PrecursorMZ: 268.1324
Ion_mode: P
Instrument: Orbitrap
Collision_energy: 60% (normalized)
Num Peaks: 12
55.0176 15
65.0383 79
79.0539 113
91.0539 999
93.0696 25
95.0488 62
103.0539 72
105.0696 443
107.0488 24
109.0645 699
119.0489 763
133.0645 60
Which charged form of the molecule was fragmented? [M+H]+. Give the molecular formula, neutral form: C17H17NO2. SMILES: Cc1cccc(C(=O)NC2COc3ccccc3C2)c1.
